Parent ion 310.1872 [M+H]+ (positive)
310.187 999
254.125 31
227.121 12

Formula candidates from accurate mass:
C12H25F2N5S (+0.2 ppm), C14H23N5O3 (-0.5 ppm), C13H27NO7 (+3.8 ppm); 6 CHNOPSFCl formulas within 5 ppm
Chemical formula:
C14H23N5O3
Top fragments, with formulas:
254.125 C10H16N5O3+
Output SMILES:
COc1nc(OC)nc(N2CCC(C(=O)NC(C)(C)C)C2)n1
MS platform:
Orbitrap ID-X
Collision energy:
NCE 20
